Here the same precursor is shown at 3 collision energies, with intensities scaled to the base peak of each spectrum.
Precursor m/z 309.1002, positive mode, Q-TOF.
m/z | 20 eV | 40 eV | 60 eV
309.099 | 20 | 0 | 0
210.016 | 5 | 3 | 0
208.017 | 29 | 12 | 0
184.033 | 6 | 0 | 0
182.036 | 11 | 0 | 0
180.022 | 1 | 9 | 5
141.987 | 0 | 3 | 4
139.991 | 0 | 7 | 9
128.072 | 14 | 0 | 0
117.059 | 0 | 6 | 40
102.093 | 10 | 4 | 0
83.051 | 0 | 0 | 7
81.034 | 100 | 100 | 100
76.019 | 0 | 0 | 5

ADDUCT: [M+H]+
FRAGMENTS: 208.017 C10H7ClNO2+, 128.072 C6H10NO2+, 117.059 C8H7N+, 81.034 C5H5O+
FORMULA: C15H17ClN2O3
SMILES: O=C(c1cc(Cl)c[nH]1)N(Cc1ccco1)CC1CCCO1
